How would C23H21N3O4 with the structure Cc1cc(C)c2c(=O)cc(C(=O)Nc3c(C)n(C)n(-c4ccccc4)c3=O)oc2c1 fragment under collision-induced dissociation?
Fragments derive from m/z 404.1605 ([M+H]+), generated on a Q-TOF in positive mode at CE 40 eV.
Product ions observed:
# large, 30-100%
117.0705 [C9H9+] 173.0609 [C11H9O2+] 145.0660 [C10H9O+] 201.0556 [C12H9O3+]
# medium, 5-30%
386.1506 [C23H20N3O3+] 226.0871
# small, 0-5%
238.0991 129.0702 [C10H9+]
